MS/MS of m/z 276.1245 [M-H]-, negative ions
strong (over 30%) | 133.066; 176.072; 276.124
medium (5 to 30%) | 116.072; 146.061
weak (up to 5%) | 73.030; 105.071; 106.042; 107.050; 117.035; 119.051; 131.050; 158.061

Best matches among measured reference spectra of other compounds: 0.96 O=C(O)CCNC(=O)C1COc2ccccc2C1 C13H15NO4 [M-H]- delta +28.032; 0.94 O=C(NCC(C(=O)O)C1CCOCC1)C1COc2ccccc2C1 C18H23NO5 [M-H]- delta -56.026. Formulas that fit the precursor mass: C15H19NO4 (+1.3 ppm), C12H20FNO5 (-2.8 ppm), C8H16F5N5 (-2.9 ppm), C9H20N5O3P (+5.1 ppm); 14 CHNOPSFCl formulas within 10 ppm. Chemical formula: C15H19NO4. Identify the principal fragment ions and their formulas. 176.072 C10H10NO2-; 158.061 C10H8NO-; 146.061 C9H8NO-; 133.066 C9H9O-; 116.072 C5H10NO2-. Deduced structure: CC(NC(=O)C1COc2ccccc2C1)C(C)C(=O)O. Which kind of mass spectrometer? Bruker timsTOF Pro 2. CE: stepped 20/40/60 eV. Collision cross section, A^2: 169.7.
